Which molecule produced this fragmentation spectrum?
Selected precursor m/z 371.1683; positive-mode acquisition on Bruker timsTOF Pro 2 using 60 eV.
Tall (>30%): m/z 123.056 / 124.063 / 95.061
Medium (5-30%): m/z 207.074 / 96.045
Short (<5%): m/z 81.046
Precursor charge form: [M+H]+. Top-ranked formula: C17H21F3N4O2. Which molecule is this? 3-[(1-{[1,3-dimethyl-5-(2,2,2-trifluoroethoxy)-1H-pyrazol-4-yl]methyl}pyrrolidin-3-yl)oxy]pyridine. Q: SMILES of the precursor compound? c1ccc(OC2CCN(Cc3c(C)nn(C)c3OCC(F)(F)F)C2)cn1.
